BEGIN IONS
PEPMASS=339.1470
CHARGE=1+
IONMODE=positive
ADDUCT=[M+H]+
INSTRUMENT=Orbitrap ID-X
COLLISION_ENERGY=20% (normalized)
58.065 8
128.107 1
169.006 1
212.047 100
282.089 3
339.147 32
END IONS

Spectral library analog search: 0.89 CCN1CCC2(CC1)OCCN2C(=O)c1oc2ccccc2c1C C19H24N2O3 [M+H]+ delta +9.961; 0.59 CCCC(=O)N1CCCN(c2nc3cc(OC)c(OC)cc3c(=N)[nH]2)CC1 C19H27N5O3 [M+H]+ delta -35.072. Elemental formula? C17H23ClN2O3. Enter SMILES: CCN1CCC2(CC1)OCCN2C(=O)c1ccc(OC)c(Cl)c1. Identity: 4-(3-chloro-4-methoxybenzoyl)-8-ethyl-1-oxa-4,8-diazaspiro[4.5]decane.
